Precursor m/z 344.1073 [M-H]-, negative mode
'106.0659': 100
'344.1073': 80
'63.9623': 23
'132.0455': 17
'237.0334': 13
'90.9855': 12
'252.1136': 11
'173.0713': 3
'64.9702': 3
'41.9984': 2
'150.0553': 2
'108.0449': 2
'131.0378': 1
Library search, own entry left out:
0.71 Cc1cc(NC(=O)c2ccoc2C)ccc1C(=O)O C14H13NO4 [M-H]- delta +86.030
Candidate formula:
C17H19N3O3S
Formula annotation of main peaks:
132.0455 C8H6NO-, 106.0659 C7H8N-, 63.9623 O2S-
Which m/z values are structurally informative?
41.9984 = cyanate
Unsaturation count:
10
Molecular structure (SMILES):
c1cc(NC(=O)Cc2ccc(C)nc2)cc(N2CCCS2(=O)=O)c1
Instrument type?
Orbitrap ID-X, MSn scans merged into one pseudo-MS2
Collision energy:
stepped or merged NCE 20/30/40/60
